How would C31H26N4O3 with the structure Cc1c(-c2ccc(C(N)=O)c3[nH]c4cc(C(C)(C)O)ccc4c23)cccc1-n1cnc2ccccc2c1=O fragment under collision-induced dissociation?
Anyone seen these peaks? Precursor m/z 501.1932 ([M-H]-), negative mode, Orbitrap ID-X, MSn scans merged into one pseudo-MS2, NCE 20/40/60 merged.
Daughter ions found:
(145.0405, 14) "C8H5N2O-"
(440.1749, 37) "C30H22N3O-"
(442.1543, 11) "C29H20N3O2-"
(456.1700, 6) "C30H22N3O2-"
(458.1855, 14) "C30H24N3O2-"
(465.1702, 2) "C31H21N4O-"
(483.1809, 4) "C31H23N4O2-"
(501.1909, 100) "C31H25N4O3-"
